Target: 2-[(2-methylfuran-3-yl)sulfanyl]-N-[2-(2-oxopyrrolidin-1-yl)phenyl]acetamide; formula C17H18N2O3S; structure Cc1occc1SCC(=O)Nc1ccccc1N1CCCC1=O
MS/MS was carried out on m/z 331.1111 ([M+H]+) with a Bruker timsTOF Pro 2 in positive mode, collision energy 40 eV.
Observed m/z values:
109.0766 3
127.0216 6
142.0661 2
159.0927 64
160.0914 7
177.1029 100
CCS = 171.3
